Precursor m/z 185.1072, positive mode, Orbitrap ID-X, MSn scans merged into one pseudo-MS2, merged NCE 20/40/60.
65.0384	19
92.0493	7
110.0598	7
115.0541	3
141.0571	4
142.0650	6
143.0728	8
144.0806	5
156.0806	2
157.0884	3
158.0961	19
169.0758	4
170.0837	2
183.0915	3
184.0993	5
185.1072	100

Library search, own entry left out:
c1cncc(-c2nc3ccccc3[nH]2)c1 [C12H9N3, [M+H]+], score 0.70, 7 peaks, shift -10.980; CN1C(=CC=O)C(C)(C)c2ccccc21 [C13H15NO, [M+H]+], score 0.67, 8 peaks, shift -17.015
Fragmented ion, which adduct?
[M+H]+
Chemical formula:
C12H12N2
Assigned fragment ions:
184.0993 C12H12N2+; 169.0758 C11H9N2+; 92.0493 C6H6N+
Ontology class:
Organoheterocyclic compounds > Pyridines and derivatives > Bipyridines and oligopyridines
What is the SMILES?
Cc1ccc(-c2ccc(C)cn2)nc1
Name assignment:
5,5'-Dimethyl-2,2'-bipyridine
